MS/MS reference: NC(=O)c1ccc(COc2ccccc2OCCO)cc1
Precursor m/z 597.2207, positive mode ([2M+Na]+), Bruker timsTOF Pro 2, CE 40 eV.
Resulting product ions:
131.0126 6 C8H3O2+
134.0597 6 C8H8NO+
176.0451 25
310.1038 100 C16H17NNaO4+
Collision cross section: 224.6
